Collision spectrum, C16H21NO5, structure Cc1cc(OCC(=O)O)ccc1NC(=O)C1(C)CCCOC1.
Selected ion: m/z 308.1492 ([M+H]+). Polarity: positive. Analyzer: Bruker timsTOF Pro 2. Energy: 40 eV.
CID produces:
- dominant: 99.081
- intermediate: 81.070,180.066,194.082
- minor: 69.070,93.057,118.066,121.052,182.080
